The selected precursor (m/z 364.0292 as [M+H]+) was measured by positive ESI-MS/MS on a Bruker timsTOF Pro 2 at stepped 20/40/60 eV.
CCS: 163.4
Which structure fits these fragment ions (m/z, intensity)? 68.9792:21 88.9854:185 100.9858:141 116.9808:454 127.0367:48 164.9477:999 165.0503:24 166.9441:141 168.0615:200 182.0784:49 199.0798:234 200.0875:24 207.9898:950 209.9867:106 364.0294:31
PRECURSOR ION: C14H13F3NO3S2+
FORMULA: C14H12F3NO3S2
RDBE: 8
SMILES: c1(F)cc(F)cc(C2COCCN2S(=O)(=O)c2sccc2F)c1
NAME: 3-(3,5-difluorophenyl)-4-[(3-fluorothiophen-2-yl)sulfonyl]morpholine
